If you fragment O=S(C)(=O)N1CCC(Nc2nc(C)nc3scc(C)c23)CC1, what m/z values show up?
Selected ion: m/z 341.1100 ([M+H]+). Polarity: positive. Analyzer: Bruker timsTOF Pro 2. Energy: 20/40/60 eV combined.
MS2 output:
Big peaks, over 30%: 180.060 [C8H10N3S+] 341.111 [C14H21N4O2S2+] | Mid-size peaks, 5 to 30%: 84.081 [C5H10N+] 162.059 [C6H12NO2S+] 163.033 [C8H7N2S+] 206.075 [C10H12N3S+] | Small peaks, up to 5%: 83.073 [C5H9N+] 108.011 [C2H6NO2S+] 136.022 138.025 139.033 165.039 179.051 179.064 182.057 192.061
CCS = 176.0
